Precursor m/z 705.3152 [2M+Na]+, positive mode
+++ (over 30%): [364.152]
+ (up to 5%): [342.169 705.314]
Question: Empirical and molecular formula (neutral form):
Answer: C20H23NO4
Question: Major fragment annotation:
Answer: 364.152 C20H23NNaO4+
Question: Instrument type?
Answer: Bruker timsTOF Pro 2
Question: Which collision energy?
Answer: 20 eV
Question: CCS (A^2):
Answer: 254.5
